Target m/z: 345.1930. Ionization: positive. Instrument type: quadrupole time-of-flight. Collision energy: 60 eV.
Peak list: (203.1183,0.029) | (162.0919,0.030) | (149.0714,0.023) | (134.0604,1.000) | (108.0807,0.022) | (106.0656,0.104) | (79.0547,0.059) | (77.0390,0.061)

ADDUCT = [M+H]+
FORMULA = C18H24N4O3
SMILES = Cn1cc(OC2COCC2NC(=O)c2ccn(C)c2C2CCC2)cn1
